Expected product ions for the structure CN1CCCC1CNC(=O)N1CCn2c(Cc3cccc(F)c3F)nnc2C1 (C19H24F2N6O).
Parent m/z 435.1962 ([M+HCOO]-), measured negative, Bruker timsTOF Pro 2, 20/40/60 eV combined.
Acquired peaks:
# 30-100%
389.192	249.096	229.090	187.055
